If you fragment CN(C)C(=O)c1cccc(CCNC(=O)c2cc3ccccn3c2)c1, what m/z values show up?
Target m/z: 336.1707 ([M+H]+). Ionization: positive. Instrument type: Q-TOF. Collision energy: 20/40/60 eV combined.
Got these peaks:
strong (>30%): 144.045 [C9H6NO+]
medium (5-30%): 336.171 [C20H22N3O2+] 291.113 [C18H15N2O2+] 274.095 273.102 [C18H13N2O+] 247.124 [C17H15N2+] 131.051 [C9H7O+] 118.066 [C8H8N+] 116.050 [C8H6N+] 103.055 [C8H7+] 89.039 [C7H5+]
weak (<5%): 174.056 [C10H8NO2+]
